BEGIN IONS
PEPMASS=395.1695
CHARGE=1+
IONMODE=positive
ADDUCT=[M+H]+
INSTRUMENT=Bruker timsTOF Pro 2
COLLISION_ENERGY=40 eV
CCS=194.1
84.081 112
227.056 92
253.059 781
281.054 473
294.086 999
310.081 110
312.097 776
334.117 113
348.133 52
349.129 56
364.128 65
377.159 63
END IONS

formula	C19H21F3N4O2
smiles	Cc1cc(=O)c(C(=O)N(C)C2CCNCC2)nn1-c1cccc(C(F)(F)F)c1
